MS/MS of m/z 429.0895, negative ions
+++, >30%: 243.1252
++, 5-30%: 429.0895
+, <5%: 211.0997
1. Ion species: [M-H]-
2. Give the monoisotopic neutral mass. 430.0963
3. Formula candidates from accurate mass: C21H20Cl2N4O2 (+1.0 ppm), C22H17F3N2O2S (+1.1 ppm), C14H25Cl2FN6S2 (+5.7 ppm), C27H17F3S (-8.2 ppm), C12H22N4O11S (-8.8 ppm); 302 CHNOPSFCl formulas within 10 ppm
4. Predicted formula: C21H20Cl2N4O2
5. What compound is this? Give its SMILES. COC1CC(c2nc(-c3cccnc3)c[nH]2)N(C(=O)Cc2ccc(Cl)cc2Cl)C1
6. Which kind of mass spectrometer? Bruker timsTOF Pro 2
7. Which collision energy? 20 eV
8. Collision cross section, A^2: 200.4
